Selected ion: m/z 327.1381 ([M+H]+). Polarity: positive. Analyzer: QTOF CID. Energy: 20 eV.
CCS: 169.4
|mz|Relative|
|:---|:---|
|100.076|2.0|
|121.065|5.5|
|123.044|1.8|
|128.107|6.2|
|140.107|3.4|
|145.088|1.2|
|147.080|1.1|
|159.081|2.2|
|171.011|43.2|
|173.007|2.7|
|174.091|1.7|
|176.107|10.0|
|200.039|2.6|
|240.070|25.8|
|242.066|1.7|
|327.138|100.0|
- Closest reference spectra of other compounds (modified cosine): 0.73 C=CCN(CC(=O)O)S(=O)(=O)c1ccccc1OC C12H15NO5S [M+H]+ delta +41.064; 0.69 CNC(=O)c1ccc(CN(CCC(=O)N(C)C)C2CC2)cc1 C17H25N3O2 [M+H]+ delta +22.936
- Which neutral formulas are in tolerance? C15H22N2O4S (+2.4 ppm), C8H17ClF2N10 (+4.3 ppm), C15H19FN2O5 (+9.3 ppm), C13H21F3N2O2S (+9.9 ppm); 54 CHNOPSFCl formulas within 10 ppm
- Elemental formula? C15H22N2O4S
- Annotated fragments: 240.070 C11H14NO3S+; 171.011 C7H7O3S+; 140.107 C8H14NO+; 128.107 C7H14NO+; 121.065 C8H9O+
- How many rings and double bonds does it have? 6
- SMILES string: O(C)c1ccccc1S(=O)(=O)N1CC(C)(N2CCOCC2)C1
